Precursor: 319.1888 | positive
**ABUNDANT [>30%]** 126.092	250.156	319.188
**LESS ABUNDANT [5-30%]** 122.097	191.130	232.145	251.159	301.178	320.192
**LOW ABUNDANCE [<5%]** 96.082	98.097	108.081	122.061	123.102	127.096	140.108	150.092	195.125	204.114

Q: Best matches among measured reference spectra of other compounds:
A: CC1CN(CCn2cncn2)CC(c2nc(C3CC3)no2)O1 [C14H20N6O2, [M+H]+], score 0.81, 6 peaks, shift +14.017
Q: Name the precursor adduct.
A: [M+H]+
Q: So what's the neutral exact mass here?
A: 318.1804
Q: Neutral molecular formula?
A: C15H22N6O2
Q: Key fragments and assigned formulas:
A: 301.178 C15H21N6O+; 250.156 C13H20N3O2+; 232.145 C13H18N3O+; 204.114 C11H14N3O+; 191.130 C10H15N4+; 126.092 C7H12NO+; 122.097 C8H12N+; 98.097 C6H12N+
Q: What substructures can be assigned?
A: alcohol; tertiary amine; piperidine
Q: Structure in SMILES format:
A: OC1(Cc2nc(C3CC3)no2)CCCN(CCn2cncn2)C1
Q: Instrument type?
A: Bruker timsTOF Pro 2
Q: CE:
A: stepped 20/40/60 eV
